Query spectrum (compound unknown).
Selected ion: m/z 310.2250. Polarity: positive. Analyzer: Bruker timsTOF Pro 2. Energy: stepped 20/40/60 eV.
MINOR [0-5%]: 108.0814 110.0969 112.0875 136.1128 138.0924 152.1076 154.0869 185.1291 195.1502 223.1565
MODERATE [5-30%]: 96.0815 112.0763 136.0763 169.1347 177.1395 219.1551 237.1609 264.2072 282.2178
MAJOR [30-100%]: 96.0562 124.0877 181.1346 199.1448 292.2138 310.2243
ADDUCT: [M+H]+
FORMULA: C15H27N5O2
SMILES: C(c1c(C)nnn1CC)N1CCCC(O)(CC(=O)N(C)C)C1
